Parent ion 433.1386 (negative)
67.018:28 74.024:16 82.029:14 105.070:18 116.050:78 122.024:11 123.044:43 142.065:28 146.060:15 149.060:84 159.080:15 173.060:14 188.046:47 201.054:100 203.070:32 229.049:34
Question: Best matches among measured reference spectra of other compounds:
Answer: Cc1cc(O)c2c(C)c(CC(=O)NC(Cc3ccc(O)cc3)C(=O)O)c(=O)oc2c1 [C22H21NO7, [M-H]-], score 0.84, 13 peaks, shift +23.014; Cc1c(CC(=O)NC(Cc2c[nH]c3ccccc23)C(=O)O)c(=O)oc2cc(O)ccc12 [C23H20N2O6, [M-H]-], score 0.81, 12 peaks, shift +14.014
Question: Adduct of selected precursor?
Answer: [M-H]-
Question: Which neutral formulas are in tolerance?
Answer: C25H23FN2O2S (-1.3 ppm), C11H28FN8O3PS2 (+2.6 ppm), C22H25Cl2FN4 (+4.3 ppm), C24H22N2O6 (-4.4 ppm), C15H18F4N8O3 (+4.8 ppm); 111 CHNOPSFCl formulas within 5 ppm
Question: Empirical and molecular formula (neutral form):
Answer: C24H22N2O6
Question: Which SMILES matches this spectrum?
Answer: Cc1cc(O)c2c(C)c(CC(=O)NC(Cc3c[nH]c4ccccc34)C(=O)O)c(=O)oc2c1
Question: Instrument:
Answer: Orbitrap ID-X
Question: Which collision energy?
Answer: NCE 60%
